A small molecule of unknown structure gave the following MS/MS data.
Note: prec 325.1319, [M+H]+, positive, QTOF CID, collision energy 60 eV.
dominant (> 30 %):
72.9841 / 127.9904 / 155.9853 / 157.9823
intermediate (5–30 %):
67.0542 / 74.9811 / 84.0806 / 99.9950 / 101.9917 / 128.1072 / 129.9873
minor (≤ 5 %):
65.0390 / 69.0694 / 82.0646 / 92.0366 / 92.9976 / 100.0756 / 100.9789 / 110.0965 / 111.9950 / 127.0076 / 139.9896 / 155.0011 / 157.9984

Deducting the [M+H]+ adduct from the precursor gives 325.1319 - 1.0073 = 324.1246 Da.
Note: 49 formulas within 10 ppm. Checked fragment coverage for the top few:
C16H21ClN2O3 +1.7 ppm, 78%
C15H21N2O4P +2.3 ppm, 77%
C10H16N10OS +5.2 ppm, 74%
Final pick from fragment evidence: C16H21ClN2O3, at +1.7 ppm, RDBE 7.
Observed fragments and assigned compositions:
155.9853 C6H3ClNO2+, loss of C10H19NO
155.0011 C6H4ClN2O+, loss of C10H18O2
128.1072 C7H14NO+, loss of C9H8ClNO2
127.9904 C5H3ClNO+, loss of C11H19NO2
110.0965 C7H12N+, loss of C9H10ClNO3
99.9950 C4H3ClN+, loss of C12H19NO3
84.0806 C5H10N+, loss of C11H12ClNO3
67.0542 C5H7+, loss of C11H15ClN2O3
These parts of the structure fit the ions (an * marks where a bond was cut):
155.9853 *Oc1ncc(C(*)=O)cc1Cl
128.1072 *N1CCOC2CCCC21
127.9904 *Oc1ncc(*)cc1Cl
67.0542 *C1CCCC1*
Record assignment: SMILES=CC(C)Oc1ncc(C(=O)N2CCOC3CCCC32)cc1Cl; formula=C16H21ClN2O3
